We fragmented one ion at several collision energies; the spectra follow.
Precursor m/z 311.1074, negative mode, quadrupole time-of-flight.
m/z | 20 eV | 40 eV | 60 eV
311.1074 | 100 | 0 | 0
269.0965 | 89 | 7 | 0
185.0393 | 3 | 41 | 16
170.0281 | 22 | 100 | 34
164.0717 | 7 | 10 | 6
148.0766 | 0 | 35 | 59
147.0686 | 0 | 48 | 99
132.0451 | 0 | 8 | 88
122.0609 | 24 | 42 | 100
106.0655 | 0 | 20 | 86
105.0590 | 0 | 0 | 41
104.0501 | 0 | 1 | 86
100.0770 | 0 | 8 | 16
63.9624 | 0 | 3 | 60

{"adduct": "[M-H]-", "fragments": "269.0965 C12H17N2O3S-, 185.0393 C7H9N2O2S-, 170.0281 C7H8NO2S-, 148.0766 C9H10NO-, 147.0686 C9H9NO-, 132.0451 C8H6NO-, 106.0655 C7H8N-, 105.0590 C7H7N-", "formula": "C14H20N2O4S", "smiles": "CC(=O)Nc1ccc(C)c(S(=O)(=O)N2CCCC2CO)c1"}
